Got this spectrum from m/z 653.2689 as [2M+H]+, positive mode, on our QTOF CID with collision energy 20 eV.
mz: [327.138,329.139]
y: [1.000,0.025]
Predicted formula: C15H22N2O4S. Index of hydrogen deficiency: 6.
